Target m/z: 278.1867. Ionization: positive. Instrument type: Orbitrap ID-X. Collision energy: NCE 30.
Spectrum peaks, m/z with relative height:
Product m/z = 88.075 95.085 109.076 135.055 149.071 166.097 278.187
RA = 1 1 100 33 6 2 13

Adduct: [M+H]+
State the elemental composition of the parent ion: C15H24N3O2+
m/z 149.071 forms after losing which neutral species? C7H15NO
Determine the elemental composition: C15H23N3O2
Anyone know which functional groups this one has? urea; pyridine
Inferred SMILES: Cc1cc(NC(=O)NC2CC(C)(C)OC2(C)C)ccn1
